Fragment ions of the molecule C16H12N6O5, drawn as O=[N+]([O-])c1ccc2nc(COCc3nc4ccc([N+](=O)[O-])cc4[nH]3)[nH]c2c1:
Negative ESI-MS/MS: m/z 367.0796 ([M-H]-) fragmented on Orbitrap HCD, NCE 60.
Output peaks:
104.0374 3
130.0531 4
132.0324 15
145.0405 3
146.0480 29
160.0276 6
162.0304 100
176.0460 17
190.0252 14
192.0408 31
